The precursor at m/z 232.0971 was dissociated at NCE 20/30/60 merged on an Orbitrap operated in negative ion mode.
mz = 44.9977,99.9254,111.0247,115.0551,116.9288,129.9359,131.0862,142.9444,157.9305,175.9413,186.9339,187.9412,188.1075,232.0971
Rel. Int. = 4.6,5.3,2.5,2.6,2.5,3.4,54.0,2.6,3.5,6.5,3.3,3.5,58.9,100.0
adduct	[M-H]-
formula	C13H15NO3
fragments	188.1075 C12H14NO-; 131.0862 C10H11-; 44.9977 CHO2-
neutral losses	CO2 (carbon dioxide) to 188.1075
smiles	CN1C(=O)CCC(C(=O)O)C1c1ccccc1
